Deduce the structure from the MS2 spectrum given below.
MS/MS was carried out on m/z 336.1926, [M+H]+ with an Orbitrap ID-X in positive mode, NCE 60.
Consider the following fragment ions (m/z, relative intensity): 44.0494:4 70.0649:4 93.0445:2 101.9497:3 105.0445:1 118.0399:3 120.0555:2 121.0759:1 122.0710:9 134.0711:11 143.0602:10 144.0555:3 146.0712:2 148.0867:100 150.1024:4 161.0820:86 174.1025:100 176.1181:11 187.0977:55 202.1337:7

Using [M+H]+, the arithmetic 336.1926 - 1.0073 gives 335.1853 Da for M.
13 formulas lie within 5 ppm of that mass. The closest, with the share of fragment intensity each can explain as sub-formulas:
C18H21N7 -1.6 ppm, 99%
C17H25N3O4 +2.4 ppm, 66%
C15H22FN7O -5.0 ppm, 99%
Coverage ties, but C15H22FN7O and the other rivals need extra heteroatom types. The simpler C18H21N7 is right (-1.6 ppm; RDBE 12).
Peak-by-peak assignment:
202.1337 C12H16N3+, loss of C6H6N4
187.0977 C10H11N4+, loss of C8H11N3
176.1181 C10H14N3+, loss of C8H8N4
174.1025 C10H12N3+, loss of C8H10N4
161.0820 C8H9N4+, loss of C10H13N3
148.0867 C8H10N3+, loss of C10H12N4
143.0602 C9H7N2+, loss of C9H15N5
134.0711 C7H8N3+, loss of C11H14N4
122.0710 C6H8N3+, loss of C12H14N4
Which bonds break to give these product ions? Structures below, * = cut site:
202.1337 *CCN(CC*)c1cc(C2CCC2)ncn1
187.0977 *CCN(CC*)c1ncnc2cc[nH]c12
148.0867 *N(*)c1cc(C2CCC2)ncn1
What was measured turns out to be n1cnc(N2CCN(c3cc(C4CCC4)ncn3)CC2)c2[nH]ccc12, i.e. C18H21N7.
